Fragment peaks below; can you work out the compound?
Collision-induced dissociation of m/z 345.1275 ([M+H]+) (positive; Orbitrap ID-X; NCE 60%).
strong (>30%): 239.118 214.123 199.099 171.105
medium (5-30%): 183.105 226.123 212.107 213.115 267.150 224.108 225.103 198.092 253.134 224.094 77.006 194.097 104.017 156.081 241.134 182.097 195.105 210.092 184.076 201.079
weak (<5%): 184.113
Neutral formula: C18H20N2O3S. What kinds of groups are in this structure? amide, methoxy, benzene ring, pyridine. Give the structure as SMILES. COc1ccc2nc(C3CC3)cc(C(=O)N3CC[S+]([O-])CC3)c2c1. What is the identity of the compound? 4-(2-cyclopropyl-6-methoxyquinoline-4-carbonyl)-1lambda4-thiomorpholin-1-one.
